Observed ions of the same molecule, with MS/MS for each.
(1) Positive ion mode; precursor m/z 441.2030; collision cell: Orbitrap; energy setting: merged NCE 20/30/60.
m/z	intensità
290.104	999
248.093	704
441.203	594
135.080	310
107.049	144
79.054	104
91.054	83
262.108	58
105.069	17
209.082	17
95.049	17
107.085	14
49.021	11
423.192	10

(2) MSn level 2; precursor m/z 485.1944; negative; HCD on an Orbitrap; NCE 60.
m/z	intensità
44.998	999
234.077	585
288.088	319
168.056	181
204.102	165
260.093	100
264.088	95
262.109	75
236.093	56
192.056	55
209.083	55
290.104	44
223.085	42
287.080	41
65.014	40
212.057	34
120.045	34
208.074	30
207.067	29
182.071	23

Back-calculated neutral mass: 440.1957 from 441.2030 as [M+H]+; 440.1962 from 485.1944 as [M+HCOO]-.
Formula	C25H24N6O2
Fragments	from the [M+H]+ precursor, 290.104 C16H12N5O+, 248.093 C14H10N5+, 135.080 C9H11O+, 107.049 C7H7O+, 79.054 C6H7+
Smiles	CCOc1cccc(CNC(=O)CCc2nnc3c4cc(-c5ccccc5)nn4ccn23)c1
Name	N-(3-ethoxybenzyl)-3-(9-phenylpyrazolo[1,5-a][1,2,4]triazolo[3,4-c]pyrazin-3-yl)propanamide
